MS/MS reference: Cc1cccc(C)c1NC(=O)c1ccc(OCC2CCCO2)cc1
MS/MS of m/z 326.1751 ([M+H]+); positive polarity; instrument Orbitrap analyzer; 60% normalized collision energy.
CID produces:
1) 122.0960;10 "C8H12N+"
2) 121.0279;100 "C7H5O2+"
3) 85.0644;23 "C5H9O+"
4) 84.0803;13
5) 67.0538;12 "C5H7+"
6) 43.0176;19 "C2H3O+"
